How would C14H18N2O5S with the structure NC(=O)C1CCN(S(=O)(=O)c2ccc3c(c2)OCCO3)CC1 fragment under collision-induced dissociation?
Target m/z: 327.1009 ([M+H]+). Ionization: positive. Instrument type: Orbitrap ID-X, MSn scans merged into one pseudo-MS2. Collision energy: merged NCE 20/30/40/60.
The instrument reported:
327.1010 / 11 (C14H19N2O5S+); 310.0744 / 77 (C14H16NO5S+); 282.0796 / 72 (C13H16NO4S+); 228.0325 / 36 (C9H10NO4S+); 199.0059 / 74 (C8H7O4S+)
163.0501 / 100; 153.0545 / 34; 151.0389 / 19; 107.0127 / 94 (C6H3O2+); 79.0178 / 20 (C5H3O+)
55.0178 / 25 (C3H3O+); 51.0229 / 17 (C4H3+)
